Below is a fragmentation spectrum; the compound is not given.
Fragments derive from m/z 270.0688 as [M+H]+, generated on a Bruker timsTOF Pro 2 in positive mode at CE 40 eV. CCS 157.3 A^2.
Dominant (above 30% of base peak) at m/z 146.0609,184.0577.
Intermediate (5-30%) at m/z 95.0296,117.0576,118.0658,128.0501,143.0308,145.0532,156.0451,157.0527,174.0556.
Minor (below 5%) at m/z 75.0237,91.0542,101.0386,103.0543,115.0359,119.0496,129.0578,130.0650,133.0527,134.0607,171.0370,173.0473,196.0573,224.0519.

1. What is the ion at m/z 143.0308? C7H5F2O+
2. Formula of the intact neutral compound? C11H9F2N3O3
3. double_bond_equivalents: 8
4. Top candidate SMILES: Cc1c(C(=O)O)nnn1-c1ccc(OC(F)F)cc1
5. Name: 1-[4-(difluoromethoxy)phenyl]-5-methyl-1H-1,2,3-triazole-4-carboxylic acid
